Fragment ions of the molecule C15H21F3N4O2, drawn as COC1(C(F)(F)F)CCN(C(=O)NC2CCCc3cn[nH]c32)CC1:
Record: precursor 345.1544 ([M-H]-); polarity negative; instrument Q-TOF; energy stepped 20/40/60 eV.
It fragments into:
dominant [>30%] at m/z 119.0609 [C7H7N2-] 345.1549 [C15H20F3N4O2-].
intermediate [5-30%] at m/z 117.0452 [C7H5N2-] 162.0666 [C8H8N3O-] 173.0530 [C7H7F2N2O-] 225.0858 [C8H12F3N2O2-].
CCS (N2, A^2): 176.3
